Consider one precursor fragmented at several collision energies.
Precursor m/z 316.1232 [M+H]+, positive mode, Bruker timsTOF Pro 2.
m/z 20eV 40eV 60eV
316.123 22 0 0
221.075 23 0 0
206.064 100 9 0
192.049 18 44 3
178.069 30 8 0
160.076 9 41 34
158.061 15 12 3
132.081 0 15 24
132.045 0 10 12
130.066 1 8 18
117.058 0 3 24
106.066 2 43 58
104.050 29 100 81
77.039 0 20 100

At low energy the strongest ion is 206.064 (C11H12NOS+), but at high energy 77.039 (C6H5+) outgrows it.
fragments: 206.064 C11H12NOS+, 192.049 C10H10NOS+, 178.069 C10H12NS+, 160.076 C10H10NO+, 158.061 C10H8NO+, 132.081 C9H10N+, 132.045 C8H6NO+, 130.066 C9H8N+
formula: C15H17N5OS
smiles: c1(N2CCC(SCc3nnnn3C3CC3)C2=O)ccccc1
